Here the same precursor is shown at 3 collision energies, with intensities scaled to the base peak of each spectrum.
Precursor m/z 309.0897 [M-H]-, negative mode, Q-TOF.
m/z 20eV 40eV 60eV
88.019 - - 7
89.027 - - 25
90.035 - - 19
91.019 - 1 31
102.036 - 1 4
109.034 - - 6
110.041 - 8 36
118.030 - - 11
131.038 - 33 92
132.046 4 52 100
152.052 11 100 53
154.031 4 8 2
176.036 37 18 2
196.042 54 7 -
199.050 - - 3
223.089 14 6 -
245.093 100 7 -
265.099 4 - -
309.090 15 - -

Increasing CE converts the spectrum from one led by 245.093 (C13H13N2O3-) to one led by 132.046 (C8H6NO-).
{"formula": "C14H15FN2O5", "smiles": "CC(=O)Nc1cc(C(=O)N2CCOCC2C(=O)O)ccc1F"}
